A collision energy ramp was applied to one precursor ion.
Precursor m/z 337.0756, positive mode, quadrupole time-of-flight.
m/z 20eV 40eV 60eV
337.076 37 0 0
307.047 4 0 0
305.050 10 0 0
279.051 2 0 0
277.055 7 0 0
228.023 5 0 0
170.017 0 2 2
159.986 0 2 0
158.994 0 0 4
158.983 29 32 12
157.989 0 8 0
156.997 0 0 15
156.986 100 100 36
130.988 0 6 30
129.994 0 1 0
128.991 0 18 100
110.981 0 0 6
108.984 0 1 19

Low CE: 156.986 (C7H3ClFO+) most intense. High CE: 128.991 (C6H3ClF+) most intense.
adduct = [M+H]+
fragments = 305.050 C15H11ClFN2O2+; 156.986 C7H3ClFO+; 128.991 C6H3ClF+; 108.984 C6H2Cl+
formula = C16H14ClFN2O3
smiles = COC(=O)CN(C(=O)c1cccc(F)c1Cl)c1cccc(C)n1
